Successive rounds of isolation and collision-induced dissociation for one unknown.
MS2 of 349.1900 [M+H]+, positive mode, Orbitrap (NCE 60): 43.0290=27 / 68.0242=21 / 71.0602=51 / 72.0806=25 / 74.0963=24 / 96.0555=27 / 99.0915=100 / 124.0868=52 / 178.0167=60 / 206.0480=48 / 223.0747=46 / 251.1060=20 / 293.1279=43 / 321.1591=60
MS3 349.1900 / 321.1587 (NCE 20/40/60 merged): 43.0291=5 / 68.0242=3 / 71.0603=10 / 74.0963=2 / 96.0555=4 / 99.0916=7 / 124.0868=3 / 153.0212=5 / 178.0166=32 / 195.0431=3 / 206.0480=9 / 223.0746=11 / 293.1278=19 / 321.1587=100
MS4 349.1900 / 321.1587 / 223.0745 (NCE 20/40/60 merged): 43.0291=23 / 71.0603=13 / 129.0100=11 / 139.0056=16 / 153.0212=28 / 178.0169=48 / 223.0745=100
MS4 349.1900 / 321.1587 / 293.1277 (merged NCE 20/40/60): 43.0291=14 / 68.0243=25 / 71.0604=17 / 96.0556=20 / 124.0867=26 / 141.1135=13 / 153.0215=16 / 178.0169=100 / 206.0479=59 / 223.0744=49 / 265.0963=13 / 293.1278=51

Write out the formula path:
C17H26ClN6+, minus C2H4 gives C15H22ClN6+, minus C2H4 gives C13H18ClN6+
Identify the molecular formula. C17H25ClN6. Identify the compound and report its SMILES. CCN(CC)c1nc(Nc2ccc(Cl)cc2)nc(N(CC)CC)n1.
